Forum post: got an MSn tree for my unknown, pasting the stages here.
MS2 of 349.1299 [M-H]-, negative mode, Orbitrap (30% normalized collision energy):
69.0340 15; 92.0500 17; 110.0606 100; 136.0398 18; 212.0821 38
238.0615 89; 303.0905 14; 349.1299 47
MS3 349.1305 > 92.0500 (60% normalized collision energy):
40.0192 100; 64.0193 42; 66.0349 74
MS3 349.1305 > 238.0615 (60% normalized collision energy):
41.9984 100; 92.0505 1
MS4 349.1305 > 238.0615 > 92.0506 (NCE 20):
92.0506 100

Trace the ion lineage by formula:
C19H17N4O3- -(C13H11N3O3)-> C6H6N-
C19H17N4O3- -(C6H9NO)-> C13H8N3O2- -(C7H2N2O2)-> C6H6N-
{"formula": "C19H18N4O3", "smiles": "Cc1noc(C)c1CC(=O)Nc1cccc(C(=O)Nc2ccccn2)c1"}
